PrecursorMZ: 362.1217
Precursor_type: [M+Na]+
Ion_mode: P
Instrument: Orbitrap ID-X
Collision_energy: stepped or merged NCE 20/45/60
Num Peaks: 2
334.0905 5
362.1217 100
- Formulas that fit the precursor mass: C12H18ClN9O (+0.6 ppm), C17H17N5O3 (-1.9 ppm), C12H26ClN5S2 (+2.0 ppm), C10H22FN7OS2 (+4.0 ppm), C12H20F3N5OS (-4.7 ppm); 25 CHNOPSFCl formulas within 5 ppm
- Best-fit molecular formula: C17H17N5O3
- Precursor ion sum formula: C17H17N5NaO3+
- Candidate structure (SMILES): c1(OCC)ncccc1C(=O)N1CCC(Oc2nccnc2C#N)C1
